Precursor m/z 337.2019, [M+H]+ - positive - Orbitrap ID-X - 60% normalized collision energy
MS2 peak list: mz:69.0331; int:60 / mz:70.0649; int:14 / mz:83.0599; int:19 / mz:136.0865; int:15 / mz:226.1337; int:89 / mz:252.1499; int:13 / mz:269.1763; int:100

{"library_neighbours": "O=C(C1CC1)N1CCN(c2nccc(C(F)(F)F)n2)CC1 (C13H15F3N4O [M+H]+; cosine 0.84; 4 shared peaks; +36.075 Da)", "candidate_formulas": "C12H25F5N4O (-0.7 ppm), C20H24N4O (-1.2 ppm), C12H26ClFN8 (-2.0 ppm), C17H30F2O2S (+3.5 ppm), C17H25FN4O2 (-4.6 ppm); 13 CHNOPSFCl formulas within 5 ppm", "formula": "C20H24N4O", "fragments": "269.1763 C16H21N4+, 252.1499 C16H18N3+, 226.1337 C14H16N3+, 136.0865 C7H10N3+, 83.0599 C4H7N2+, 70.0649 C4H8N+, 69.0331 C4H5O+", "rdbe": "11", "smiles": "Cc1ccc(-c2ccc(N3CCN(C(=O)C4CC4)CC3)nn2)c(C)c1"}
